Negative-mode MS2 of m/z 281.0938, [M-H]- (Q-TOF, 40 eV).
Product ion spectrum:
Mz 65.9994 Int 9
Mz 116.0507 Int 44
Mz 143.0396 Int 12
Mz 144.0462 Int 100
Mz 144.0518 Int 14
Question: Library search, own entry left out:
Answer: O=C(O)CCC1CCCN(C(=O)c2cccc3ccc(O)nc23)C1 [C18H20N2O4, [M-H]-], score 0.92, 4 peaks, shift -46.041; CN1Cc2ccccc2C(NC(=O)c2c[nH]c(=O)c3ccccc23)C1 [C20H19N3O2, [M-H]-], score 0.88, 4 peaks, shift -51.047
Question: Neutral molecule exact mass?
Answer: 282.1004
Question: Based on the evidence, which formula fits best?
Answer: C16H14N2O3
Question: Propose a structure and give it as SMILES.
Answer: CC(NC(=O)c1cc(O)nc2ccccc12)c1ccco1
